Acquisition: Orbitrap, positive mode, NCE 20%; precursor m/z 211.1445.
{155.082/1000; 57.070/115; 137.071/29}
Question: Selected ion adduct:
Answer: [M+H]+
Question: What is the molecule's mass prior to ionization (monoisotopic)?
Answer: 210.1368
Question: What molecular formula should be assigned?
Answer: C11H18N2O2
Question: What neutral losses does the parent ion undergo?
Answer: C4H8 (butene) to 155.082
Question: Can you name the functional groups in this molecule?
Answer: carboxylic acid, pyrazole
Question: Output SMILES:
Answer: O=C(O)c1cc(C(C)C)n(C(C)(C)C)n1
